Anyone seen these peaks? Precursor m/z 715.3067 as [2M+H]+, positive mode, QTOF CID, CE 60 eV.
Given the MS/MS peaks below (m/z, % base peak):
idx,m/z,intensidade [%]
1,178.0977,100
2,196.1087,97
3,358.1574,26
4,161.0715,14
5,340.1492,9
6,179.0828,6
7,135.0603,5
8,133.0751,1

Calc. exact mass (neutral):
357.1489
Best-fit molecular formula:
C19H20FN3O3
Q: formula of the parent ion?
C38H41F2N6O6+
SMILES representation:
O=C(O)c1cn[nH]c1C1CCCCN1C(=O)CC=Cc1cccc(F)c1
Compound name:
5-{1-[4-(3-fluorophenyl)but-3-enoyl]piperidin-2-yl}-1H-pyrazole-4-carboxylic acid
